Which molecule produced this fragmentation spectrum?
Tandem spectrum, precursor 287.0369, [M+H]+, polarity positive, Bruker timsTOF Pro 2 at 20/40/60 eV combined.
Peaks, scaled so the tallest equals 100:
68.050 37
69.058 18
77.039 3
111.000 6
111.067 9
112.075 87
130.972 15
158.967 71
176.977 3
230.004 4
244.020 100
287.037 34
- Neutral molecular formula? C10H11ClN4O2S
- Compound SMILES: CC(c1nnnn1C)S(=O)(=O)c1cccc(Cl)c1
